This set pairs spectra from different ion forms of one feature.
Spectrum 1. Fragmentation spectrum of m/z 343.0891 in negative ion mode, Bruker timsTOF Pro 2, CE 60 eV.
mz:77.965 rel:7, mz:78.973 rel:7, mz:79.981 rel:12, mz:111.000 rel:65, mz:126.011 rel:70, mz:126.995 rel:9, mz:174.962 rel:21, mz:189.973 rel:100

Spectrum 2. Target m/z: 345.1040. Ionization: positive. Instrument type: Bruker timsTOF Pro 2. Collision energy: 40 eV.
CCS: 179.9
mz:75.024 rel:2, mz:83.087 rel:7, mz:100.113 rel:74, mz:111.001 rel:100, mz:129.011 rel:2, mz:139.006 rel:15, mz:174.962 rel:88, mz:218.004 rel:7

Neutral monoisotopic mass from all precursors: 344.0964 from 343.0891 as [M-H]-, 344.0967 from 345.1040 as [M+H]+.
Provide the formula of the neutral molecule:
C15H21ClN2O3S
What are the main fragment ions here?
from the [M+H]+ precursor, 218.004 C8H9ClNO2S+; 174.962 C6H4ClO2S+; 100.113 C6H14N+; 83.087 C6H11+
Structure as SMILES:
CC(NS(=O)(=O)c1ccc(Cl)cc1)C(=O)NC1(C(C)C)CC1
